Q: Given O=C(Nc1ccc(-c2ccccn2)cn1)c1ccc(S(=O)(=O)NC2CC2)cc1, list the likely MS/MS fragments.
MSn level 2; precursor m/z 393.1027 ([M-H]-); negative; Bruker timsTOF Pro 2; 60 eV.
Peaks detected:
76.0319 216 C6H4-
120.0127 203 C3H6NO2S-
139.9939 351
141.0465 26
168.0567 201 C10H6N3-
170.0725 61 C10H8N3-
171.0573 149
196.0515 500 C11H6N3O-
244.0870 22 C16H10N3-
246.0794 21
272.0827 195 C17H10N3O-
273.0907 999
